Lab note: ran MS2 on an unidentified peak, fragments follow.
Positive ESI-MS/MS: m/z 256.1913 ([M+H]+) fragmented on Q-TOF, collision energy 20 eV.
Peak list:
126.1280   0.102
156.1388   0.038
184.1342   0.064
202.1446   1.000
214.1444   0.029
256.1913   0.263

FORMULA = C14H25NO3
SMILES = CC(C)C1(CO)CCN(C(=O)COCC2CC2)C1
